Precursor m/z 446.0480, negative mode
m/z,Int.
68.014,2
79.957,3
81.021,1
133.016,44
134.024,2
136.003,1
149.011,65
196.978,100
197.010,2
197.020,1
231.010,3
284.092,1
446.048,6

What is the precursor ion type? [M-H]-
Neutral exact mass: 447.0559
Which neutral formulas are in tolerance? C18H13N3O11 (+0.6 ppm), C10H14ClF3N9O4P (+1.3 ppm), C19H17N3O6S2 (-1.3 ppm); 166 CHNOPSFCl formulas within 5 ppm
Formula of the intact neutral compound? C19H17N3O6S2
Substructures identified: methoxy, sulfonamide, benzene ring, thiazole
Q: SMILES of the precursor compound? COc1ccc(CN(c2nccs2)S(=O)(=O)c2ccc3[nH]c(=O)oc3c2)c(OC)c1
MS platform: Orbitrap ID-X
CE: NCE 30%
